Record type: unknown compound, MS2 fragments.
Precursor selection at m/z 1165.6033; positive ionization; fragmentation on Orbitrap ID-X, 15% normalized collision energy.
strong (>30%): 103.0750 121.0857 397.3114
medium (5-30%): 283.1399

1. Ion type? [M+H]+
2. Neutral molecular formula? C56H92O25
3. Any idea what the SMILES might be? C(CC(COC1OC(CO)C(OC2OC(CO)C(O)C(O)C2O)C(O)C1O)COC1OC(CO)C(OC2OC(CO)C(O)C(O)C2O)C(O)C1O)OC1CCC2(C)C(=CCC3C2CCC2(C)C3CC3OC4(CCC(C)CO4)C(C)C32)C1
4. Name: Glyco-diosgenin
